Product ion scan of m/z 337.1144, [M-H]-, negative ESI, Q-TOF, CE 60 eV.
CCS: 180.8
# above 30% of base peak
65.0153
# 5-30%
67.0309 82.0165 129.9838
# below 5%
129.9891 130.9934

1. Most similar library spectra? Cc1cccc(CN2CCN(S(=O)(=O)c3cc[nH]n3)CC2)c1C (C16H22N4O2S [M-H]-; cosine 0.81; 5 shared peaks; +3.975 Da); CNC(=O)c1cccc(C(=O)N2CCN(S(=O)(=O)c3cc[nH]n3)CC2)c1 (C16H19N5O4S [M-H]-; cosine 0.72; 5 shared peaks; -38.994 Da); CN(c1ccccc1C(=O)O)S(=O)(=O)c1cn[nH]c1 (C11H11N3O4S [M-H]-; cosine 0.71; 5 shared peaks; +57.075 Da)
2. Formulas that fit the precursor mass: C15H19FN4O2S (+1.2 ppm), C8H22ClF2N6O2P (+5.4 ppm), C9H19ClF4N6O (-8.4 ppm); 70 CHNOPSFCl formulas within 10 ppm
3. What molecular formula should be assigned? C15H19FN4O2S
4. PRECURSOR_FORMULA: C15H18FN4O2S-
5. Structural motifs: tertiary amine, sulfonamide, benzene ring, piperazine, pyrazole, aryl fluoride
6. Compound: 1-[(4-fluoro-3-methylphenyl)methyl]-4-(1H-pyrazole-3-sulfonyl)piperazine
7. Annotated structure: Cc1cc(CN2CCN(S(=O)(=O)c3cc[nH]n3)CC2)ccc1F
